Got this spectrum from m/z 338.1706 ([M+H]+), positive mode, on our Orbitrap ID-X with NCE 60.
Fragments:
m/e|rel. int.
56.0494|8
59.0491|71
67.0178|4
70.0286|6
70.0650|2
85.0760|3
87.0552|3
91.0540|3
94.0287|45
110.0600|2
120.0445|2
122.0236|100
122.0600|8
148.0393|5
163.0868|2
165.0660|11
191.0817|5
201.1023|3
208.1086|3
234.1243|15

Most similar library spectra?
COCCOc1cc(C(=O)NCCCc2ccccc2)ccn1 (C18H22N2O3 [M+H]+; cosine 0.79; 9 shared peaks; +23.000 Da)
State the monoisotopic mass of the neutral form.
337.1638
Candidate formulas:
C19H28ClNS (+0.7 ppm), C16H23N3O5 (-1.3 ppm), C12H19F4N7 (-1.4 ppm), C10H24N7O4P (+1.7 ppm), C11H23F4N3O4 (+2.5 ppm); 16 CHNOPSFCl formulas within 5 ppm
Determine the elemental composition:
C16H23N3O5
Top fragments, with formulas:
234.1243 C12H16N3O2+, 165.0660 C8H9N2O2+, 122.0600 C7H8NO+, 122.0236 C6H4NO2+, 94.0287 C5H4NO+, 70.0286 C3H4NO+, 59.0491 C3H7O+, 56.0494 C3H6N+
Which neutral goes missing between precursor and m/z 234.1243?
C4H8O3
Annotation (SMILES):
CCOC(=O)N1CCN(C(=O)c2ccnc(OCCOC)c2)CC1
